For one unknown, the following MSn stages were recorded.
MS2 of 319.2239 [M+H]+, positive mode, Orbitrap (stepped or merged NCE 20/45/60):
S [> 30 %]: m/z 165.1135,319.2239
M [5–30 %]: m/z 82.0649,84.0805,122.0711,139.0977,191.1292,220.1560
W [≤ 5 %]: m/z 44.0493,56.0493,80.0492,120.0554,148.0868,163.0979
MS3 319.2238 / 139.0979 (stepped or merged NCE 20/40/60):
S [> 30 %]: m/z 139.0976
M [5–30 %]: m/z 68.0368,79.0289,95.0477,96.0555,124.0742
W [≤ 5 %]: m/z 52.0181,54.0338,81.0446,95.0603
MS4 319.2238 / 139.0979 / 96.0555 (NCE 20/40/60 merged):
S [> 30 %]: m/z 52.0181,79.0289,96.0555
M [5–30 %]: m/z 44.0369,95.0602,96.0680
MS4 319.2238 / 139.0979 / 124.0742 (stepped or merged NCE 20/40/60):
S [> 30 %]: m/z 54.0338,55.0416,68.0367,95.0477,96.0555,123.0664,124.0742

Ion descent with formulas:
C16H27N6O+, minus C10H16N2O gives C6H11N4+, minus C2H5N gives C4H6N3+
C16H27N6O+, minus C10H16N2O gives C6H11N4+, minus CH3 gives C5H8N4+
Which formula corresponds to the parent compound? C16H26N6O. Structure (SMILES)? CN(C)c1ccc(N2CCN(CC(=O)N3CCCC3)CC2)nn1. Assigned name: 2-{4-[6-(dimethylamino)pyridazin-3-yl]piperazin-1-yl}-1-(pyrrolidin-1-yl)ethan-1-one.
